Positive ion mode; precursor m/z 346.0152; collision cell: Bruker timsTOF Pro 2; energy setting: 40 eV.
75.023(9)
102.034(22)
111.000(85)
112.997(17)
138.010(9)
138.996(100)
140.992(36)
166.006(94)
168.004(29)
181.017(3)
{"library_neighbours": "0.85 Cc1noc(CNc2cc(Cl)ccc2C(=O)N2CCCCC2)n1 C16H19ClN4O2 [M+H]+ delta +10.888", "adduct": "[M+H-NH3]+", "neutral_mass": "362.0337", "formula": "C16H12Cl2N4O2", "smiles": "NC(=O)c1ccc(Cl)cc1NCc1noc(-c2cccc(Cl)c2)n1"}
